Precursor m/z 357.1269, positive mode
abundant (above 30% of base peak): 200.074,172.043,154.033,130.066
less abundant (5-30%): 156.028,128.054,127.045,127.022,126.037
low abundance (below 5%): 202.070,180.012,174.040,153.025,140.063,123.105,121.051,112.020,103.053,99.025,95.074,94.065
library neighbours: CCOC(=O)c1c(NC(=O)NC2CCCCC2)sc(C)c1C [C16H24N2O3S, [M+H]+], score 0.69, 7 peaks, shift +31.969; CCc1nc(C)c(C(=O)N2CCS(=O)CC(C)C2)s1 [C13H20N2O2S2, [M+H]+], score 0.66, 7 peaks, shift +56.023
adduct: [M+H]+
neutral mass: 356.1195
candidate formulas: C19H20N2O3S (+0.4 ppm), C11H21F5N2O3S (+0.9 ppm), C14H20F4N2O2S (+4.1 ppm), C16H24N2O3S2 (-9.0 ppm); 97 CHNOPSFCl formulas within 10 ppm
formula: C19H20N2O3S
fragments: 200.074 C9H14NO2S+; 172.043 C7H10NO2S+; 154.033 C7H8NOS+; 130.066 C9H8N+; 128.054 C6H10NS+
groups: ester, amide, benzene ring, indole, thiophene
smiles: CCOC(=O)c1c(NC(=O)Cc2c[nH]c3ccccc23)sc(C)c1C
instrument: Bruker timsTOF Pro 2
collision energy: 40 eV
ccs: 202.8
